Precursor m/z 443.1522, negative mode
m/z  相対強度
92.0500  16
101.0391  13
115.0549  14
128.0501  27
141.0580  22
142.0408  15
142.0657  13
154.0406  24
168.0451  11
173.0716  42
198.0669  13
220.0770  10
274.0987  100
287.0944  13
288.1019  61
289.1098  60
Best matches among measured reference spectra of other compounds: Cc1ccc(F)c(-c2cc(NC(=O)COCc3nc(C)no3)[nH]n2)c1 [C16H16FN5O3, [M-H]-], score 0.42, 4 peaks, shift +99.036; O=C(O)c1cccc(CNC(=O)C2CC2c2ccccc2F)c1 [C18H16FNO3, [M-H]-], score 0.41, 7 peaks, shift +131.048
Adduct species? [M-H]-
What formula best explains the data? C25H21FN4O3
Main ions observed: 289.1098 C17H13N4O-; 274.0987 C17H12N3O-; 173.0716 C10H9N2O-
Please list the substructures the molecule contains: amide, methoxy, benzene ring, pyrazole, aryl fluoride
Structure, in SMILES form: COc1cccc(C(=O)NN=C(c2ccccc2F)c2c(C)[nH]n(-c3ccccc3)c2=O)c1
MS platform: Orbitrap ID-X
Which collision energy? NCE 60%
